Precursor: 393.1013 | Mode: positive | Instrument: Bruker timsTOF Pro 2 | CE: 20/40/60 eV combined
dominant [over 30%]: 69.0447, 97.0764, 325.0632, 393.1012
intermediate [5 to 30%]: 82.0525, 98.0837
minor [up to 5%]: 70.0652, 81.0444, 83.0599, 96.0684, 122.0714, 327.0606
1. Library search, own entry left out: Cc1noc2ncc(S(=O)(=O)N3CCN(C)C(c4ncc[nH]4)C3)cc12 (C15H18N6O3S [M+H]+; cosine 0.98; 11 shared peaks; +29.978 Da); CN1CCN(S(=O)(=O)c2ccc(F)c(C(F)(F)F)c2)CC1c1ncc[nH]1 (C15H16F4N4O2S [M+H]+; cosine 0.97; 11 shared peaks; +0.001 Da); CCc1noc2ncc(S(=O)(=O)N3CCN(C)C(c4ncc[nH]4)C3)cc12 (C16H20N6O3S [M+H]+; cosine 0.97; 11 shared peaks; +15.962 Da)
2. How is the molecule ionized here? [M+H]+
3. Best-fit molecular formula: C15H16F4N4O2S
4. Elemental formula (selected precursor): C15H17F4N4O2S+
5. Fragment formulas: 325.0632 C12H13F4N2O2S+; 98.0837 C5H10N2+; 97.0764 C5H9N2+; 82.0525 C4H6N2+; 69.0447 C3H5N2+
6. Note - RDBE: 8
7. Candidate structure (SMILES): CN1CCN(S(=O)(=O)c2cc(C(F)(F)F)ccc2F)CC1c1ncc[nH]1
